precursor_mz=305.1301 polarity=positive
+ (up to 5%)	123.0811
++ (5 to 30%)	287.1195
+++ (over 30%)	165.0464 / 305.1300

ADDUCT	[M+H]+
FORMULA	C16H17FN2O3
RDBE	9
SMILES	N#Cc1c(F)cccc1C(=O)NC1CC(O)C12CCOCC2
INSTRUMENT	Bruker timsTOF Pro 2
COLLISION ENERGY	20 eV
CCS	162.9
